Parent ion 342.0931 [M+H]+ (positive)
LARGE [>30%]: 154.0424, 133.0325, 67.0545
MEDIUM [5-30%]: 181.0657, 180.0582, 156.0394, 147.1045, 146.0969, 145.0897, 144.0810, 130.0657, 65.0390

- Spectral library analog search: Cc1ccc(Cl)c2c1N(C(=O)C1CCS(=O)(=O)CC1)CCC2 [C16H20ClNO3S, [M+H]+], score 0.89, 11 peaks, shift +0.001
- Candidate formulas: C16H20ClNO3S (+1.7 ppm), C15H20NO4PS (+2.2 ppm), C8H18F3N3O6S (-3.0 ppm), C11H17F6NO2S (-7.6 ppm), C13H15F4NO5 (-8.2 ppm); 84 CHNOPSFCl formulas within 10 ppm
- Best-fit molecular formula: C16H20ClNO3S
- Ion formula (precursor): C16H21ClNO3S+
- Rings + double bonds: 7
- SMILES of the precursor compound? Cc1cc(Cl)cc2c1N(C(=O)C1CCS(=O)(=O)CC1)CCC2
- Instrument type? Bruker timsTOF Pro 2
- CE: 60 eV
- Collision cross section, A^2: 174.8
